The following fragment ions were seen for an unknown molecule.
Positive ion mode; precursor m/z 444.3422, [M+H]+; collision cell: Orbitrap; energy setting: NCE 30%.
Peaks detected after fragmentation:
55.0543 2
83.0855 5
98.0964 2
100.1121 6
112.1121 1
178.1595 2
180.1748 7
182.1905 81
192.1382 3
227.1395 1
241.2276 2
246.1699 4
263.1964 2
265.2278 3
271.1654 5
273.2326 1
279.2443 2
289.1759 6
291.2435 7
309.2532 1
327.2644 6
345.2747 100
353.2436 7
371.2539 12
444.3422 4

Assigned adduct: [M+H]+. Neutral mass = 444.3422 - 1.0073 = 443.3349 Da.
13 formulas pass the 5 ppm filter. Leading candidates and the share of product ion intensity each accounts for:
C24H46FN3OS +0.8 ppm, 87%
C23H45N3O5 -2.3 ppm, 93%
C29H43F2N -3.2 ppm, 46%
C19H41N9O3 +3.8 ppm, 86%
C24H49N3S2 -4.2 ppm, 46%
The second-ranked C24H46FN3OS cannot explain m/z 327.2644, whereas C23H45N3O5 assigns it as C18H35N2O3+.
Selected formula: C23H45N3O5 (error -2.3 ppm, RDBE 3).
Product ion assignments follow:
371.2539 C19H35N2O5+, loss of C4H11N
353.2436 C19H33N2O4+, loss of C4H13NO
345.2747 C18H37N2O4+, loss of C5H9NO
327.2644 C18H35N2O3+, loss of C5H11NO2
291.2435 C18H31N2O+, loss of C5H15NO4
182.1905 C12H24N+, loss of C11H22N2O5
180.1748 C12H22N+, loss of C11H24N2O5
Fragment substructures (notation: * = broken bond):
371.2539 *C(=O)N(CCCCCCN1CC(O)C(O)C(O)C1CO)C1CCCCC1
345.2747 *N(CCCCCCN1CC(O)C(O)C(O)C1CO)C1CCCCC1
182.1905 *CCCCCCN(*)C1CCCCC1
180.1748 *CCCCCCN(*)C1CCCCC1
Formula C23H45N3O5 - structure CC(C)(C)NC(=O)N(CCCCCCN1CC(O)C(O)C(O)C1CO)C1CCCCC1.
